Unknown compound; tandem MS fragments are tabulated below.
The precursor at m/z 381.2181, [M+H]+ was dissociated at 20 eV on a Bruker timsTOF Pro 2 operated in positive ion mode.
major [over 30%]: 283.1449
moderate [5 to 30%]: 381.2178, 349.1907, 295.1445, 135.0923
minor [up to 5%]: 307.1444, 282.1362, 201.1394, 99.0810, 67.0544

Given [M+H]+, one obtains M = 381.2181 - 1.0073 = 380.2108 Da.
Within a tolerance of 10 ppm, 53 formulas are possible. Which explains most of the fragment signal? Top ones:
C21H33O4P -2.2 ppm, 100%
C23H28N2O3 +2.2 ppm, 100%
C22H33ClO3 -2.6 ppm, 100%
C20H32ClF3O +3.8 ppm, 100%
Fragment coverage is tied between C23H28N2O3 and C21H33O4P; the assignment is C23H28N2O3 (+2.2 ppm, RDBE 11).
Explained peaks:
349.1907 C22H25N2O2+, loss of methanol (CH4O)
295.1445 C18H19N2O2+, loss of C5H10O
283.1449 C17H19N2O2+, loss of C6H10O
282.1362 C17H18N2O2+, loss of C6H11O
135.0923 C8H11N2+, loss of C15H18O3
99.0810 C6H11O+, loss of C17H18N2O2
67.0544 C5H7+, loss of C18H22N2O3
Bond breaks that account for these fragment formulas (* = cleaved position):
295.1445 *C(*)Nc1ccc2c(c1)N(C(=O)Cc1cccc(OC)c1)CC2
283.1449 *Nc1ccc2c(c1)N(C(=O)Cc1cccc(OC)c1)CC2
282.1362 *Nc1ccc2c(c1)N(C(=O)Cc1cccc(OC)c1)CC2
135.0923 *Nc1ccc2c(c1)N(*)CC2
Solution: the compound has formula C23H28N2O3 and SMILES C(C(=O)N1CCc2ccc(NC(COC)C3CC3)cc21)c1cccc(OC)c1.
